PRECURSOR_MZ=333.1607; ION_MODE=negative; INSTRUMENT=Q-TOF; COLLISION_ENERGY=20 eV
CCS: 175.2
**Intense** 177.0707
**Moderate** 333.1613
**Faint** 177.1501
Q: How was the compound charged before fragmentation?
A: [M-H]-
Q: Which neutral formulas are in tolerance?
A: C13H26N4O4S (+1.5 ppm), C15H27ClF4O (-2.0 ppm), C13H26F4N2OS (-6.6 ppm), C17H18N8 (+7.6 ppm); 38 CHNOPSFCl formulas within 10 ppm
Q: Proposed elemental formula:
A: C13H26N4O4S
Q: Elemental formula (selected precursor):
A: C13H25N4O4S-
Q: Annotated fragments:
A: 177.0707 C6H13N2O2S-
Q: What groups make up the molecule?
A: tertiary amine, sulfonamide, urea, piperidine, morpholine
Q: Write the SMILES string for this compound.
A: CS(=O)(=O)NC1CCCN(C(=O)NCCN2CCOCC2)C1
